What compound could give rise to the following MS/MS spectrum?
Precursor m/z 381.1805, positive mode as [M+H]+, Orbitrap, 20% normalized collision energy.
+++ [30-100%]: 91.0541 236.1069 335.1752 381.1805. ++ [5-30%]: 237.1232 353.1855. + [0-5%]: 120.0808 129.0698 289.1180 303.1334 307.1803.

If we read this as [M+H]+, the neutral should be 381.1805 - 1.0073 = 380.1732 Da.
A 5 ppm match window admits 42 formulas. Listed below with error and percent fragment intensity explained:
C12H22F2N8O4 0.0 ppm, 99%
C22H24N2O4 -1.0 ppm, 100%
C13H26FN6O4P -1.3 ppm, 99%
Selected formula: C22H24N2O4 (error -1.0 ppm, RDBE 12).
Key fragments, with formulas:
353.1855 C21H25N2O3+, loss of carbon monoxide (CO)
335.1752 C21H23N2O2+, loss of formic acid (or H2O + CO) (CH2O2)
307.1803 C20H23N2O+, loss of C2H2O3
236.1069 C16H14NO+, loss of C6H11NO3
91.0541 C7H7+, loss of C15H18N2O4; benzyl/tropylium
Substructure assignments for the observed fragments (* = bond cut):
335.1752 *C(NC(=O)Cn1ccc2cc(OCc3ccccc3)ccc21)C(C)C
236.1069 *Cn1ccc2cc(OCc3ccccc3)ccc21
91.0541 *Cc1ccccc1
The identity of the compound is CC(C)C(NC(=O)Cn1ccc2cc(OCc3ccccc3)ccc21)C(=O)O, formula C22H24N2O4.
